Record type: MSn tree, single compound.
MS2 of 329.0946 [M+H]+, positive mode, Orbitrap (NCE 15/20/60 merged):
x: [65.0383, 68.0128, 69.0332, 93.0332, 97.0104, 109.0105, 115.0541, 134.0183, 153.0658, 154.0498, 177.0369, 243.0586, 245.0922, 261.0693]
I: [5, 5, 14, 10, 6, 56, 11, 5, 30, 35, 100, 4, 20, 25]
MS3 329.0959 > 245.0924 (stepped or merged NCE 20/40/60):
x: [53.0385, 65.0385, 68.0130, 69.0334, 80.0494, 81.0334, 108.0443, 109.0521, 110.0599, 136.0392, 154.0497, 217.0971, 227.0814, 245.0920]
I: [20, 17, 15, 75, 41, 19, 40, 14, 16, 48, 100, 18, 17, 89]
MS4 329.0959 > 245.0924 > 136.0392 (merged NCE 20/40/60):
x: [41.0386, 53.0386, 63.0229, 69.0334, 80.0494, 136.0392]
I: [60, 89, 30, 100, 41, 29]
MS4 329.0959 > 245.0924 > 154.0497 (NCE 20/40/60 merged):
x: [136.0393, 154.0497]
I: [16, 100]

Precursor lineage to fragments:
C17H17N2O3S+ -(C4H4S)-> C13H13N2O3+ -(C6H7NO)-> C7H6NO2+
formula	C17H16N2O3S
smiles	O=C(NCC(c1ccco1)c1cccs1)c1cc(C2CC2)on1
name	5-cyclopropyl-N-[2-(furan-2-yl)-2-(thiophen-2-yl)ethyl]-1,2-oxazole-3-carboxamide
